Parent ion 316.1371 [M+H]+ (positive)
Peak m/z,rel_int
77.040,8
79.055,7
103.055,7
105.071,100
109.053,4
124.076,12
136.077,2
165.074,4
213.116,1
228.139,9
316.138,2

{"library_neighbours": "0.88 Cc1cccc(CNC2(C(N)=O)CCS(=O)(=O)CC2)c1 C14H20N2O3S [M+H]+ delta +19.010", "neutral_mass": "315.1293", "formula": "C18H21NO2S", "smiles": "c1(NC(=O)C(C)SCc2ccccc2C)ccccc1OC", "name": "N-(2-methoxyphenyl)-2-{[(2-methylphenyl)methyl]sulfanyl}propanamide", "instrument": "Bruker timsTOF Pro 2", "collision_energy": "stepped 20/40/60 eV", "ccs": "166.7"}
